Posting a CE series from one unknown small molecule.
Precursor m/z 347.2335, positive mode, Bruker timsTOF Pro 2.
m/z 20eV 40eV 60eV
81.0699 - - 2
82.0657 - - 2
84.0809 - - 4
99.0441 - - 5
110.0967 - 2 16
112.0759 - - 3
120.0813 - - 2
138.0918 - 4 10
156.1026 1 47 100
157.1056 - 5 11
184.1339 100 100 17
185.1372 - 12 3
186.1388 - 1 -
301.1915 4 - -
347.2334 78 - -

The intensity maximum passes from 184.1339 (C10H18NO2+) at low energy to 156.1026 (C8H14NO2+) at high energy.
adduct	[M+H]+
formula	C20H30N2O3
name	ethyl 1-(1-{[4-(propan-2-yl)phenyl]carbamoyl}ethyl)piperidine-4-carboxylate
smiles	CCOC(=O)C1CCN(C(C)C(=O)Nc2ccc(C(C)C)cc2)CC1
